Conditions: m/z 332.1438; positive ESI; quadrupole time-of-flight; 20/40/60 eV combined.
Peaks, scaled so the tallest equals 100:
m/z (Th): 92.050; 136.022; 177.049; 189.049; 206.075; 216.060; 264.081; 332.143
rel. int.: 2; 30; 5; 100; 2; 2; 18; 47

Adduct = [M+H]+
Formula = C17H21N3O2S
Smiles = O=C(COC1CCCC1)NCCc1nc(-c2ccccn2)cs1
Name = 2-(cyclopentyloxy)-N-{2-[4-(pyridin-2-yl)-1,3-thiazol-2-yl]ethyl}acetamide
